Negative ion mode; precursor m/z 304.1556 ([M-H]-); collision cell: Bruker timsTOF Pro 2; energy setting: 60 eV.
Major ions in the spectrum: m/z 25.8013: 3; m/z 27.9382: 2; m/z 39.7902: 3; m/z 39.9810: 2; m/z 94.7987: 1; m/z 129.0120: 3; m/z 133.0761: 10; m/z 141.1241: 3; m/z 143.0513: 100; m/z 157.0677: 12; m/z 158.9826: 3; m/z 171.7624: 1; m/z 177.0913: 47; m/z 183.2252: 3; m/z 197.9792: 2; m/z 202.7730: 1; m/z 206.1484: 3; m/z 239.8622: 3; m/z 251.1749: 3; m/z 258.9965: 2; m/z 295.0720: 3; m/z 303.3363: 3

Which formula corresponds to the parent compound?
C17H23NO4
What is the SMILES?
Cc1ccccc1C(C)CC(=O)N1CCOC(CC(=O)O)C1
